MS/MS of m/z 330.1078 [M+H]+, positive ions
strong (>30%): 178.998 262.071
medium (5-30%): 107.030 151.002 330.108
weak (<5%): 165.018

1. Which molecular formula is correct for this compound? C17H16FN3OS
2. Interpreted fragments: 262.071 C14H13FNOS+; 178.998 C9H4FOS+; 151.002 C8H4FS+
3. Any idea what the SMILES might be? c12ccc(F)cc1cc(C(=O)N1CCCC1Cn1cccn1)s2
4. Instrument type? Bruker timsTOF Pro 2
5. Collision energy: 20/40/60 eV combined
6. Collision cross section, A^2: 176.1
